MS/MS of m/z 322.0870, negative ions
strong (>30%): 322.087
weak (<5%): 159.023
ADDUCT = [M-H]-
FORMULA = C14H17N3O4S
SMILES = CC1=NS(=O)(=O)NC(C)=C1CCC(=O)Nc1ccc(O)cc1
INSTRUMENT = Orbitrap ID-X
COLLISION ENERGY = 20% (normalized)
